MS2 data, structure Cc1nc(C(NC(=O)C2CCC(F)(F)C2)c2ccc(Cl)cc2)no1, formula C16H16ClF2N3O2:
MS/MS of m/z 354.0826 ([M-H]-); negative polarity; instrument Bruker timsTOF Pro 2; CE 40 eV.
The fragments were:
W, up to 5%:
128.052 164.015 249.032
M, 5 to 30%:
150.012 171.044 207.021 237.050
S, over 30%:
83.025
Ion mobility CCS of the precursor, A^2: 183.9
